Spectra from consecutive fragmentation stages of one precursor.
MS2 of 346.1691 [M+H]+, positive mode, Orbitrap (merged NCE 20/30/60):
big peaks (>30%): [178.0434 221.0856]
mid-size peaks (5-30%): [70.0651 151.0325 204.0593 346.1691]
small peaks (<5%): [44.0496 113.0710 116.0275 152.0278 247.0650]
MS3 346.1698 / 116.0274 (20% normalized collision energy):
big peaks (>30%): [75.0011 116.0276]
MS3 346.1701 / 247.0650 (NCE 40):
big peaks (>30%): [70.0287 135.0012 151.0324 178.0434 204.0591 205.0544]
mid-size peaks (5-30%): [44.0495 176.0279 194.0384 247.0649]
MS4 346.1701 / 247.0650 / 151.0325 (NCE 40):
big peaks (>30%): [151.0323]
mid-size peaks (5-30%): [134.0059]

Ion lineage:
C17H24N5OS+, minus C6H13N gives C11H11N4OS+
Formula: C17H23N5OS
Which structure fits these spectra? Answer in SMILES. O=C(NC1CCCCC1)N1CCN(c2ncnc3sccc23)CC1
